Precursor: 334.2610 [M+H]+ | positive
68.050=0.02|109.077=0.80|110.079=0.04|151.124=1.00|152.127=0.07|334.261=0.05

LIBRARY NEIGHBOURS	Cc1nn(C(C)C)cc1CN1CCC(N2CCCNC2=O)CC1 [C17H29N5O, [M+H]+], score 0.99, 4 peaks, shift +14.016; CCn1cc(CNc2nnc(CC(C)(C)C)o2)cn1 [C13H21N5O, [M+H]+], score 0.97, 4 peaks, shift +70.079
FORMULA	C18H31N5O
FRAGMENTS	151.124 C9H15N2+; 109.077 C6H9N2+
SMILES	Cc1nn(C(C)C)c(C)c1CN1CCC(N2CCCNC2=O)CC1
INSTRUMENT	Bruker timsTOF Pro 2
COLLISION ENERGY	stepped 20/40/60 eV
CCS	184.2
